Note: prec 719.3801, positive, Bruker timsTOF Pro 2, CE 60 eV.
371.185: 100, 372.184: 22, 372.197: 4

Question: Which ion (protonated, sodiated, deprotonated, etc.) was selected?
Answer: [2M+Na]+
Question: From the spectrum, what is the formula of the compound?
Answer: C18H25FN4O2
Question: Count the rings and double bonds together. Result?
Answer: 8
